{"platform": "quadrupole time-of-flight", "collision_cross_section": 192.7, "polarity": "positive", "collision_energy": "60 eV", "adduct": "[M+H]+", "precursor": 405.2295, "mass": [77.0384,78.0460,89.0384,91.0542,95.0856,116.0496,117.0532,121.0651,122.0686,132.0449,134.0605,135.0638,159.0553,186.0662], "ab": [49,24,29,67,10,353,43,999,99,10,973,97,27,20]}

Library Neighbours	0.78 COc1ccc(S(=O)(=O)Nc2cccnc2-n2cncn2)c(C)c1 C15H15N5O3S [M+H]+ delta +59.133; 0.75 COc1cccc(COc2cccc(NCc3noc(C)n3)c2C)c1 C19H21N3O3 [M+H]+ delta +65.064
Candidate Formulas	C20H37Cl2F3 (-0.5 ppm), C24H28N4O2 (+2.5 ppm), C18H35F3O4S (+3.5 ppm), C16H32N6O4S (+4.1 ppm), C21H38ClO3P (-6.1 ppm); 79 CHNOPSFCl formulas within 10 ppm
Formula	C24H28N4O2
Fragments	134.0605 C8H8NO+, 121.0651 C8H9O+, 116.0496 C8H6N+, 91.0542 C7H7+, 77.0384 C6H5+
Smiles	COc1ccc(C2(CNC(=O)c3ccccc3Cn3cncn3)CCCCC2)cc1
